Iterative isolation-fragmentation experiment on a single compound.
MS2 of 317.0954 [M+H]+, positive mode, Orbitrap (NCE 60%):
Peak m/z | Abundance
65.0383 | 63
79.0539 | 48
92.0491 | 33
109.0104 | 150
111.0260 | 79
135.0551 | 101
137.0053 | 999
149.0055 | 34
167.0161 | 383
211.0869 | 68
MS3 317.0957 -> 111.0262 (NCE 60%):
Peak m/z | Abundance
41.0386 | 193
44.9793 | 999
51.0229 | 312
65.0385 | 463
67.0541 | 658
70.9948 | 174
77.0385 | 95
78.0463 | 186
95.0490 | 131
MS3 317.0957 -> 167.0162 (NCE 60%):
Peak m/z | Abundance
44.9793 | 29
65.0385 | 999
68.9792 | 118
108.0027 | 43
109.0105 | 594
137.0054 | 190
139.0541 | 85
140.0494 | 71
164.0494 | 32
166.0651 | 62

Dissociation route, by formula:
C16H17N2O3S+ -(C10H10N2O3)-> C6H7S+
C16H17N2O3S+ -(C8H10N2O)-> C8H7O2S+
1. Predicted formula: C16H16N2O3S
2. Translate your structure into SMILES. CC(=O)Nc1cccc(NC(=O)c2cc3c(s2)CCOC3)c1
